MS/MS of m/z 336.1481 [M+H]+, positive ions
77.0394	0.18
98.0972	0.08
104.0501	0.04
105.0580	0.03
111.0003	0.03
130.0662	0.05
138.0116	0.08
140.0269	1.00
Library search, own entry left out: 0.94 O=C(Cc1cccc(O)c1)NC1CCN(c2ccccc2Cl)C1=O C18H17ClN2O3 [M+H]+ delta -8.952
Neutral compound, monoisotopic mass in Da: 335.1401
Formula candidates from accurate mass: C8H24ClFN7O2P (+2.0 ppm), C17H22ClN3O2 (+2.3 ppm), C11H23F2NO8 (+4.9 ppm), C11H22F4N3O2P (+6.7 ppm); 49 CHNOPSFCl formulas within 10 ppm
Identify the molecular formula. C17H22ClN3O2
State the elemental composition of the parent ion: C17H23ClN3O2+
Diagnostic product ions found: 77.0394 = phenyl
Calculate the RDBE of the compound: 8
Identify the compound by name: 4-[3-(aminomethyl)piperidine-1-carbonyl]-1-(2-chlorophenyl)pyrrolidin-2-one
Structure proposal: NCC1CCCN(C(=O)C2CC(=O)N(c3ccccc3Cl)C2)C1
Which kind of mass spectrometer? Bruker timsTOF Pro 2
Energy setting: 60 eV
CCS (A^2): 177.4
